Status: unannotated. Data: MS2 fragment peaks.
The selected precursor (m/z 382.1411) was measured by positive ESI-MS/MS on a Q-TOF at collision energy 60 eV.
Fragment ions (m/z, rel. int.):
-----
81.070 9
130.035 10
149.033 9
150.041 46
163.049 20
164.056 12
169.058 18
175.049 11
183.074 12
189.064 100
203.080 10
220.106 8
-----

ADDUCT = [M+H]+
NEUTRAL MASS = 381.1334
PRECURSOR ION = C15H23F3N3O3S+
FRAGMENTS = 220.106 C9H13F3N3+, 203.080 C9H10F3N2+, 189.064 C8H8F3N2+, 163.049 C6H6F3N2+, 149.033 C5H4F3N2+, 81.070 C6H9+
FORMULA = C15H22F3N3O3S
RDBE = 5
GROUPS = sulfonamide, imidazole, trifluoromethyl
SMILES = O=S(=O)(CC1CCCCO1)NCC1CCc2nc(C(F)(F)F)cn2C1
